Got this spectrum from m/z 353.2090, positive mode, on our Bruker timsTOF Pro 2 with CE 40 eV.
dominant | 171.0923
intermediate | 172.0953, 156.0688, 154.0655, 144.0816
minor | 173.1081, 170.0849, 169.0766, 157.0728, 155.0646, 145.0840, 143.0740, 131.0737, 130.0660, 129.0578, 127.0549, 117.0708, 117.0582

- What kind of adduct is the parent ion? [M+H]+
- Molecular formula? C19H24N6O
- Please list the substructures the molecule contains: methoxy, tertiary amine, benzene ring, pyrrolidine, pyrazole
- Top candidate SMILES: COC1CN(Cc2ccnn2-c2ccccc2C)CC1c1cn(C)nn1
- Proper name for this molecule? 4-[(3S,4S)-4-methoxy-1-{[1-(2-methylphenyl)-1H-pyrazol-5-yl]methyl}pyrrolidin-3-yl]-1-methyl-1H-1,2,3-triazole
